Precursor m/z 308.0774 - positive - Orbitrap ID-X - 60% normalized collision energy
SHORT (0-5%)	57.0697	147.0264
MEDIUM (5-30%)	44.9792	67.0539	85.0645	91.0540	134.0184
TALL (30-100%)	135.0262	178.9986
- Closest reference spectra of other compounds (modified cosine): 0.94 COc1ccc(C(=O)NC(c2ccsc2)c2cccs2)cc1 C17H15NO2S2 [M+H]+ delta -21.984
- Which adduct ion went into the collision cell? [M+H]+
- Best-fit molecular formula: C15H17NO2S2
- Product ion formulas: 178.9986 C9H7S2+; 85.0645 C5H9O+; 67.0539 C5H7+; 57.0697 C4H9+
- What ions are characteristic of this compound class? 57.0697 = butyl cation
- Moieties: amide; thiophene
- Give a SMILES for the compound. O=C(NCc1cc(-c2ccsc2)cs1)C1CCOCC1
